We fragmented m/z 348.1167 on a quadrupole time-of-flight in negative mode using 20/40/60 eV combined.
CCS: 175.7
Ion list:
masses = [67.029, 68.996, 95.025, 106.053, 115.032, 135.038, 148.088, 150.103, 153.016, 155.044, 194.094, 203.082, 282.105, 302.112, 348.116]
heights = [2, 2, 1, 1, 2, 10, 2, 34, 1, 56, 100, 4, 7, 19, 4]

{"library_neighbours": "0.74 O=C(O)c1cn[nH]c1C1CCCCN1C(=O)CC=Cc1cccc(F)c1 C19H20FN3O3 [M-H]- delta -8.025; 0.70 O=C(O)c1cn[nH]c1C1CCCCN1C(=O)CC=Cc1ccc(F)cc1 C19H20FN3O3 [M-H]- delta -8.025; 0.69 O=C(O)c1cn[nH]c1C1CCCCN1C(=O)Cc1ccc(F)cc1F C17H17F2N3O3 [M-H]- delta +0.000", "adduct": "[M-H]-", "formula": "C17H17F2N3O3", "precursor_ion": "C17H16F2N3O3-", "fragments": "302.112 C16H14F2N3O-, 194.094 C9H12N3O2-, 150.103 C8H12N3-", "smiles": "O=C(O)c1cn[nH]c1C1CCCCN1C(=O)Cc1cccc(F)c1F"}
